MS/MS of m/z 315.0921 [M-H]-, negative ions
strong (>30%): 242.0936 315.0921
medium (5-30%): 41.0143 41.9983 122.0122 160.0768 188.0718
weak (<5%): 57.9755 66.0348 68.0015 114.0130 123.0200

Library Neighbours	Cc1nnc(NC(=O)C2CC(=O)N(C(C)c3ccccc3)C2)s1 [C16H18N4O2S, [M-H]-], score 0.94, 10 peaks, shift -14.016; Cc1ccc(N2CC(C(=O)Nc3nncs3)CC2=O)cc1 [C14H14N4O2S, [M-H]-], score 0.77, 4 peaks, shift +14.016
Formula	C15H16N4O2S
Fragments	188.0718 C11H10NO2-, 160.0768 C10H10NO-, 114.0130 C3H4N3S-, 66.0348 C4H4N-, 41.9983 CNO-
Diagnostic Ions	41.9983 = cyanate
Smiles	Cc1nnc(NC(=O)C2CC(=O)N(Cc3ccccc3)C2)s1
Instrument	Orbitrap ID-X, MSn scans merged into one pseudo-MS2
Collision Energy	NCE 20/40/45/60 merged
